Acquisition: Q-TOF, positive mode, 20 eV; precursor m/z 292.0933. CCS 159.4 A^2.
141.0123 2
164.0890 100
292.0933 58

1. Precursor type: [M+H]+
2. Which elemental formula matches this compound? C11H15F2N3O2S
3. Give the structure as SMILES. CC1(C(F)F)CN(CC(=O)Nc2nccs2)CCO1
